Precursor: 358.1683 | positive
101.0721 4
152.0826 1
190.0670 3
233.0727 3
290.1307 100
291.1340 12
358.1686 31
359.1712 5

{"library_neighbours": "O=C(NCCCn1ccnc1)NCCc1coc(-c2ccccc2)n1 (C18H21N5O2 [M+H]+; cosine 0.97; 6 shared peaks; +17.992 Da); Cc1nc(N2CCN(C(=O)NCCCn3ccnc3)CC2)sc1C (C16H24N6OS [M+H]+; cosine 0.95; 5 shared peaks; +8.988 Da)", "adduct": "[M+H]+", "formula": "C18H20FN5O2", "fragments": "290.1307 C15H17FN3O2+, 190.0670 C11H9FNO+, 101.0721 C4H9N2O+", "groups": "urea; benzene ring; imidazole; aryl fluoride", "smiles": "O=C(NCCCn1ccnc1)NCCc1coc(-c2ccc(F)cc2)n1", "name": "3-{2-[2-(4-fluorophenyl)-1,3-oxazol-4-yl]ethyl}-1-[3-(1H-imidazol-1-yl)propyl]urea", "instrument": "Bruker timsTOF Pro 2", "collision_energy": "20 eV", "ccs": "179.7"}
